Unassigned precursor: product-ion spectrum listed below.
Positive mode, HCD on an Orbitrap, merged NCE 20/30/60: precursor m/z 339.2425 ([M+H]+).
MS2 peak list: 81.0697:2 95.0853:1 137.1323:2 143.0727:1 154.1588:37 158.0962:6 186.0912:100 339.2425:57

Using [M+H]+, the arithmetic 339.2425 - 1.0073 gives 338.2352 Da for M.
7 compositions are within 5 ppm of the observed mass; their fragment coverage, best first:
C22H30N2O -1.7 ppm, 100%
C14H32ClFN6 -2.6 ppm, 92%
C15H27FN8 +2.8 ppm, 33%
C12H28F2N8O -0.6 ppm, 28%
C17H30F4N2 +2.1 ppm, 28%
Best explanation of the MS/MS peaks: C22H30N2O (-1.7 ppm, RDBE 9).
My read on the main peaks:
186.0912 C12H12NO+, loss of C10H19N
158.0962 C11H12N+, loss of C11H19NO
154.1588 C10H20N+, loss of C12H11NO
Observed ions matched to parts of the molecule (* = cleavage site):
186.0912 *Cc1c(C)[nH]c2c(C)cccc2c1=O
154.1588 *N1CC2(C)CC1CC(C)(C)C2
Taken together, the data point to 2,8-dimethyl-3-[(1,3,3-trimethyl-6-azabicyclo[3.2.1]oct-6-yl)methyl]-4-quinolinol (C22H30N2O; Cc1[nH]c2c(C)cccc2c(=O)c1CN1CC2(C)CC1CC(C)(C)C2).
